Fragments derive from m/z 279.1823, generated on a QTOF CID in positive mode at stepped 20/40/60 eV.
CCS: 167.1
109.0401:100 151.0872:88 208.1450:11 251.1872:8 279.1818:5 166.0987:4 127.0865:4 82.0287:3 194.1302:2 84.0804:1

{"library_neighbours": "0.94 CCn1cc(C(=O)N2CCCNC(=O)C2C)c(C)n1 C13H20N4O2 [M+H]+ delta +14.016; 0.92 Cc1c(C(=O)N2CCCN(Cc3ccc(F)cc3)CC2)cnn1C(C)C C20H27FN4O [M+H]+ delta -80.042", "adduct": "[M+H]+", "neutral_mass": "278.1743", "formula": "C14H22N4O2", "fragments": "251.1872 C13H23N4O+; 208.1450 C11H18N3O+; 166.0987 C8H12N3O+; 151.0872 C8H11N2O+; 109.0401 C5H5N2O+", "rdbe": "6", "smiles": "Cc1c(C(=O)N2CCCNC(=O)C2C)cnn1C(C)C", "name": "3-methyl-4-[5-methyl-1-(propan-2-yl)-1H-pyrazole-4-carbonyl]-1,4-diazepan-2-one"}
